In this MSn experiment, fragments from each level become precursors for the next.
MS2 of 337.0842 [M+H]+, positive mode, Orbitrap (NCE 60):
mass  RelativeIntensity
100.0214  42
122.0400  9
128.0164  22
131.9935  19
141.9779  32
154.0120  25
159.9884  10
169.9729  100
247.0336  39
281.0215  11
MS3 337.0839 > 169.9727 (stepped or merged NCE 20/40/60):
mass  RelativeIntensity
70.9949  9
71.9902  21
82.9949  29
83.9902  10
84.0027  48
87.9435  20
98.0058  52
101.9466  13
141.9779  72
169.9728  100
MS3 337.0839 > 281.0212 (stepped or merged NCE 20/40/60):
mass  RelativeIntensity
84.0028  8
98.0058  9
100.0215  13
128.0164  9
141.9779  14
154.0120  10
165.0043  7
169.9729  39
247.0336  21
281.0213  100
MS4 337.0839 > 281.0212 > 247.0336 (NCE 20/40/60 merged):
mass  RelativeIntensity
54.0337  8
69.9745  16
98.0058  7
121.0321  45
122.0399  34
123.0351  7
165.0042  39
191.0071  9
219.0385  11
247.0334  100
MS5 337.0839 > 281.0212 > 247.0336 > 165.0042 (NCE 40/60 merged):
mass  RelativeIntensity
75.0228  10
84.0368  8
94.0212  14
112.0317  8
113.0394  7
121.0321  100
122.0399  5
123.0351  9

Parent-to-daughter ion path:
C16H18FN2OS2+ -(C10H14FN)-> C6H4NOS2+
C16H18FN2OS2+ -(C4H8)-> C12H10FN2OS2+ -(H2S)-> C12H8FN2OS+
State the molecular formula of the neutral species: C16H17FN2OS2
Connectivity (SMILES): CCC(C)Sc1nc2c(c(=O)n1-c1ccc(F)cc1)SCC2
